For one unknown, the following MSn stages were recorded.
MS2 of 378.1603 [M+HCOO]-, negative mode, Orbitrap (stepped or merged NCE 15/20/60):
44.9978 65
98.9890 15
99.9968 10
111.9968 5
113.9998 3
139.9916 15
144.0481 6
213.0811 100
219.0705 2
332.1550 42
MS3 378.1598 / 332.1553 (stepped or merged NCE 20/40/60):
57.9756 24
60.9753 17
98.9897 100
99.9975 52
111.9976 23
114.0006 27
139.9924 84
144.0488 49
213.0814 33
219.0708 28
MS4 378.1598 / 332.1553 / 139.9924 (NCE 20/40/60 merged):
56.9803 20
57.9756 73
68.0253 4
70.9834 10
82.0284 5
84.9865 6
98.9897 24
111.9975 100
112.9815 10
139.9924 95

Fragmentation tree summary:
C17H24N5O3S-, minus CH2O2 gives C16H22N5OS-, minus C12H20N2 gives C4H2N3OS-
1. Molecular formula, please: C16H23N5OS
2. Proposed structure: Cc1ccc(CNn2cnnc2SCC(=O)NC(C)(C)C)cc1
